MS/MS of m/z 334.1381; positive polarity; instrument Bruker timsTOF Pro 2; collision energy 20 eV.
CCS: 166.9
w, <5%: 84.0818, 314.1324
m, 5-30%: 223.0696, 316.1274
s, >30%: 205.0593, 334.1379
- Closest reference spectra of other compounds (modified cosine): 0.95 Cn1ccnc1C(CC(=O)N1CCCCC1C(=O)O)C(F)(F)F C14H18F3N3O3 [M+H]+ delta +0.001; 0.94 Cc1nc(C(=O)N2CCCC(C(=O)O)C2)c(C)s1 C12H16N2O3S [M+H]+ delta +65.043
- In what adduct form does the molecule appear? [M+H]+
- Monoisotopic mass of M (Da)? 333.1300
- Formulas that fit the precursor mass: C14H18F3N3O3 (+2.4 ppm), C11H19N5O7 (+7.1 ppm), C12H26F2NO3PS (-9.3 ppm); 54 CHNOPSFCl formulas within 10 ppm
- Give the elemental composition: C14H18F3N3O3
- Peak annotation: 316.1274 C14H17F3N3O2+, 205.0593 C8H8F3N2O+
- how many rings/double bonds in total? 6
- Compound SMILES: CC(C(=O)O)N(C(=O)CC(c1nccn1C)C(F)(F)F)C1CC1
